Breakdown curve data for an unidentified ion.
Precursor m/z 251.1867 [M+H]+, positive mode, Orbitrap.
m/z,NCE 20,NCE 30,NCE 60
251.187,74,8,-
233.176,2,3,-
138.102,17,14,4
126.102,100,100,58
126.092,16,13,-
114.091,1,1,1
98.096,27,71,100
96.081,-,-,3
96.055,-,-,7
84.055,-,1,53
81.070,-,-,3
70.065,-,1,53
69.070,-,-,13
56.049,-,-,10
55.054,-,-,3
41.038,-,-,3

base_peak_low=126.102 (C6H12N3+); base_peak_high=98.096 (C6H12N+)
FRAGMENTS	138.102 C7H12N3+, 126.102 C6H12N3+, 126.092 C7H12NO+, 98.096 C6H12N+, 84.055 C3H6N3+, 70.065 C4H8N+, 69.070 C5H9+, 56.049 C3H6N+
FORMULA	C13H22N4O
SMILES	CC(C)c1cc(NC(=O)C2(C)CCCNC2)n[nH]1
